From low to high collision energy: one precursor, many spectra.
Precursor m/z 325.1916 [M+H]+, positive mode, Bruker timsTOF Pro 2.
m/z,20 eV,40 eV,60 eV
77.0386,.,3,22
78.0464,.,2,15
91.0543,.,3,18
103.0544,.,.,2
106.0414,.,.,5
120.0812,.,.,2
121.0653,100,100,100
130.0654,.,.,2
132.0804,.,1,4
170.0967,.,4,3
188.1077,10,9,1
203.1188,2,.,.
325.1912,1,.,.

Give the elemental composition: C20H24N2O2. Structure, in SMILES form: COc1ccc(CNC(C)c2cccc(N3CCCC3=O)c2)cc1.
